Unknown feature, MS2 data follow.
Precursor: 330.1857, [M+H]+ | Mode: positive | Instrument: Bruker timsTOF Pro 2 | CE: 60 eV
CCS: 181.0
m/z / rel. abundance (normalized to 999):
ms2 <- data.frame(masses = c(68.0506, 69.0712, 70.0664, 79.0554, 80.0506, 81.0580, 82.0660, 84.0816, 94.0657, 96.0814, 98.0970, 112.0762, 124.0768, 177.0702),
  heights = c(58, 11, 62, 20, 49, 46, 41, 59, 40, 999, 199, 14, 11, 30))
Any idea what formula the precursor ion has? C15H28N3O3S+
What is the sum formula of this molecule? C15H27N3O3S
How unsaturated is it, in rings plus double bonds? 4
In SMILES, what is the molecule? O=S(=O)(NC1CCCC1)C1CCCN(CC(=O)NC2CC2)C1
